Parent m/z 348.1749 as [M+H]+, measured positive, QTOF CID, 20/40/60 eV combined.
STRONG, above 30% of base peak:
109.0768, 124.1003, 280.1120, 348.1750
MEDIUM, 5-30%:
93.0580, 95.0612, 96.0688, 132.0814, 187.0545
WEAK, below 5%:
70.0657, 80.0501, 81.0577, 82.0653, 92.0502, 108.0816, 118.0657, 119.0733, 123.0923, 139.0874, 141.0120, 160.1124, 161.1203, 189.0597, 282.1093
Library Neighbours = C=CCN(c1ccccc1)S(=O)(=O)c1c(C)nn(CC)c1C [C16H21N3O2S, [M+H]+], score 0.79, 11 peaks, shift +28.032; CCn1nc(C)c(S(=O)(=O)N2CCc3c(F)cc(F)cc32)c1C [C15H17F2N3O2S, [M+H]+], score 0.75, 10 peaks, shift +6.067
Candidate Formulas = C18H22F5N (+1.1 ppm), C16H19F2N7 (+1.8 ppm), C18H25N3O2S (+2.5 ppm), C15H21N7O3 (-8.5 ppm), C9H24F2N7O3P (+8.6 ppm); 50 CHNOPSFCl formulas within 10 ppm
Formula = C18H25N3O2S
Precursor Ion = C18H26N3O2S+
Groups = aniline nitrogen, sulfonamide, benzene ring, pyrazole
Smiles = c1ccccc1N(C1CCCC1)S(=O)(=O)c1c(C)nn(CC)c1C
Name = N-cyclopentyl-1-ethyl-3,5-dimethyl-N-phenyl-1H-pyrazole-4-sulfonamide
